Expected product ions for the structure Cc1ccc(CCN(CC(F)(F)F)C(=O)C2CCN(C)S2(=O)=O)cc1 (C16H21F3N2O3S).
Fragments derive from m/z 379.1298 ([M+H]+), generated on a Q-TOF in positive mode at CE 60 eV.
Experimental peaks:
+++, over 30%: 91.055,117.070 [C9H9+],119.086 [C9H11+] | ++, 5 to 30%: 77.039,93.070,103.055,104.062 [C8H8+],115.055 [C9H7+] | +, up to 5%: 70.066 [C4H8N+],79.055,98.061 [C5H8NO+]
